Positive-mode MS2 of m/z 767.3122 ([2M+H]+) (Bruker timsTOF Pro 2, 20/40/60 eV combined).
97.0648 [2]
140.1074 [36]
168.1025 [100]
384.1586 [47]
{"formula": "C17H25N3O5S", "fragments": "384.1586 C17H26N3O5S+; 168.1025 C9H14NO2+; 140.1074 C8H14NO+", "smiles": "COc1cc(NC(=O)C(C)NC(=O)C2CCCC2)ccc1NS(C)(=O)=O"}
